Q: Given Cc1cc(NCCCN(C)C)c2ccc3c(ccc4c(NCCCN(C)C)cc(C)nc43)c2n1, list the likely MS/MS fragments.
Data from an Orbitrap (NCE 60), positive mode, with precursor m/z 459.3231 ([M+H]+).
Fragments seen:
big peaks (>30%) at m/z 58.065 [C3H8N+]	86.096 [C5H12N+].
small peaks (<5%) at m/z 286.135 [C19H16N3+]	314.166 [C21H20N3+]	341.177 [C22H21N4+]	386.236 [C24H28N5+]	414.267 [C26H32N5+].
